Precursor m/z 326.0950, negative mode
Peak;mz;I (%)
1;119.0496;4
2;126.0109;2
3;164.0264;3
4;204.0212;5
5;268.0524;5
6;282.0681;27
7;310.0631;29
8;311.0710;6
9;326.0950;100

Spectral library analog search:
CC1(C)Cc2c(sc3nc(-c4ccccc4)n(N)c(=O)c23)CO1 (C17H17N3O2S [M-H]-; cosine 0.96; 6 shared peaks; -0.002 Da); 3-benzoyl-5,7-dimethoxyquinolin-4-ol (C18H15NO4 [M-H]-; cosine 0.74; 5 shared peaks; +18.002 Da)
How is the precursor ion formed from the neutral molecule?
[M-H]-
From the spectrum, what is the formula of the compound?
C19H18ClNO2
What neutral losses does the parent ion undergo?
CH3 (a methyl radical) to 311.0710
Structural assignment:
COc1ccc(C2CC(=O)C=C(Nc3ccc(Cl)cc3)C2)cc1
Which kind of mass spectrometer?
Orbitrap ID-X
Energy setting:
NCE 20/45/60 merged
